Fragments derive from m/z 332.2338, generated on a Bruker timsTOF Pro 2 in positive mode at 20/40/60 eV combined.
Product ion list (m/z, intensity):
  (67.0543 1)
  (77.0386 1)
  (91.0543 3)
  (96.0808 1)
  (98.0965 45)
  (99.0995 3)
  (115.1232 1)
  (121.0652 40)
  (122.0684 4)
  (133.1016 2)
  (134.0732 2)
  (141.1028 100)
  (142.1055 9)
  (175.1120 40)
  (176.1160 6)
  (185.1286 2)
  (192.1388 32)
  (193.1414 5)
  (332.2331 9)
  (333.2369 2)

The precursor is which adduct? [M+H]+
Enter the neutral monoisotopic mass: 331.2260
Fragment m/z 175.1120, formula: C12H15O+
Determine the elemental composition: C19H29N3O2
Functional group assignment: methoxy; secondary amine; urea; benzene ring; piperidine
What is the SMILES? COc1ccc(C2(CNC(=O)NCC3CCNCC3)CCC2)cc1
Give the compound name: 3-{[1-(4-methoxyphenyl)cyclobutyl]methyl}-1-[(piperidin-4-yl)methyl]urea
